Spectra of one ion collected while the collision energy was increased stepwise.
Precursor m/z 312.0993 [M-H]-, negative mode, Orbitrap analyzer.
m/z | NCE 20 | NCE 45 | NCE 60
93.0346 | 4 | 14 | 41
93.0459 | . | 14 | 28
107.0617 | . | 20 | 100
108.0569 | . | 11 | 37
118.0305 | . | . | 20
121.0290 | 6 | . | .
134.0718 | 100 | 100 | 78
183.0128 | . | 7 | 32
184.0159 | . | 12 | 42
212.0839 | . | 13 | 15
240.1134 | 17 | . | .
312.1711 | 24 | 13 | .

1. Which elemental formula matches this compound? C16H15N3O4
2. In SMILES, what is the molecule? Cc1cc(C(=O)N2CCOc3ccccc3C2C(=O)O)ncn1
